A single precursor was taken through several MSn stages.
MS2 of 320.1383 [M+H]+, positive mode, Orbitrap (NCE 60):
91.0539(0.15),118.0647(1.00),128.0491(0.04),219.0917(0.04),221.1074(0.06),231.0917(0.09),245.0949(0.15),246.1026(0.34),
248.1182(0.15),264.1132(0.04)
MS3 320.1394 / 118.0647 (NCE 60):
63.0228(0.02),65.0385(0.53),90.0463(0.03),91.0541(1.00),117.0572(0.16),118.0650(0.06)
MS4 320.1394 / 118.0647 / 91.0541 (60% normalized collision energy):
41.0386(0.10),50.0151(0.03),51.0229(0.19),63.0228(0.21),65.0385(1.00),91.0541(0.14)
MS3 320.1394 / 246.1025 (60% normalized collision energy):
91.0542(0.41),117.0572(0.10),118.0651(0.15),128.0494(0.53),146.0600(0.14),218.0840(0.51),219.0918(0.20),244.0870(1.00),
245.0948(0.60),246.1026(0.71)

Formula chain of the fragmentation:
C19H18N3O2+, minus C11H10N2O2 gives C8H8N+, minus CHN gives C7H7+
C19H18N3O2+, minus C3H6O2 gives C16H12N3+
formula	C19H17N3O2
smiles	CCOC(=O)c1nc(N2CCc3ccccc32)c2ccccc2n1
